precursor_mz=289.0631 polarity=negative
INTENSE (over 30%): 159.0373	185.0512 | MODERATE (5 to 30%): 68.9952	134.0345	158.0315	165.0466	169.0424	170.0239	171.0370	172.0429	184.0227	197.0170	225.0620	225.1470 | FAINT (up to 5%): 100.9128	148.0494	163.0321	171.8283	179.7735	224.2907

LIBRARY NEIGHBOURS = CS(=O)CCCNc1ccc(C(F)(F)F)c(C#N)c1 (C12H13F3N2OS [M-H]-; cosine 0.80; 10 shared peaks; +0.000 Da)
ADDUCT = [M-H]-
FORMULA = C12H13F3N2OS
FRAGMENTS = 185.0512 C11H6FN2-, 170.0239 C8H3F3N-, 68.9952 CF3-
SMILES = CS(=O)CCCNc1cc(C#N)ccc1C(F)(F)F
INSTRUMENT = Bruker timsTOF Pro 2
COLLISION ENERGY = 40 eV
CCS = 170.9
